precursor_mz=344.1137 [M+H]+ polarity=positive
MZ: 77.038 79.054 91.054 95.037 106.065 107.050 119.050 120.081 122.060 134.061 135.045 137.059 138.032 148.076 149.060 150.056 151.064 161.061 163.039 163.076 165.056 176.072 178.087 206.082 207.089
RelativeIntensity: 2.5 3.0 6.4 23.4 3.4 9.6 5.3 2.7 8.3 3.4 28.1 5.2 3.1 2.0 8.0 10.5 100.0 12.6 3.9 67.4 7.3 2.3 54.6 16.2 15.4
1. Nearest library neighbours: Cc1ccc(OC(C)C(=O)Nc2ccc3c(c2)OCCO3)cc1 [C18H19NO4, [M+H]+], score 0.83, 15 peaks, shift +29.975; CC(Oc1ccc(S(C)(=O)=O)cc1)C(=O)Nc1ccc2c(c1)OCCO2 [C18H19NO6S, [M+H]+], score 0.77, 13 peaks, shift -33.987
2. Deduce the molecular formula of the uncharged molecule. C18H17NO6
3. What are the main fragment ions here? 178.087 C10H12NO2+; 151.064 C8H9NO2+; 135.045 C8H7O2+
4. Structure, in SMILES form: CC(Oc1ccc2c(c1)OCO2)C(=O)Nc1ccc2c(c1)OCCO2
5. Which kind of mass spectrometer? Bruker timsTOF Pro 2
6. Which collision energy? 40 eV
7. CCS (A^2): 184.2
